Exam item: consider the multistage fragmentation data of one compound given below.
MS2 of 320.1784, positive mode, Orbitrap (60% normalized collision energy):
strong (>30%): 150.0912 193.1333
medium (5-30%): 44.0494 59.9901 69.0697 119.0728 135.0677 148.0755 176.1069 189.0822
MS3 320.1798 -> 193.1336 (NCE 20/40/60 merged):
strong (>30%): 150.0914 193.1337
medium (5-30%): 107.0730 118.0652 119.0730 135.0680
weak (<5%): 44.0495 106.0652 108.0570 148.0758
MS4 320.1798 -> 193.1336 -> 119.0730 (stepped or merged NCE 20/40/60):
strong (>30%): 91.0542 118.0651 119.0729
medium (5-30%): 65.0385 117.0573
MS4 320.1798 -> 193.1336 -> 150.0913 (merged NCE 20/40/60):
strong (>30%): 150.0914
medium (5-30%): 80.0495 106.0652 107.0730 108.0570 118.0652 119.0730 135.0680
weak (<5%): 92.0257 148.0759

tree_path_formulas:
C17H26N3OS+ -(C6H9NS)-> C11H17N2O+ -(C3H8NO)-> C8H9N+
C17H26N3OS+ -(C6H9NS)-> C11H17N2O+ -(C2H5N)-> C9H12NO+
Adduct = [M+H]+
Formula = C17H25N3OS
Smiles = COc1cccc(N2CCN(C(=S)NC3CCCC3)CC2)c1
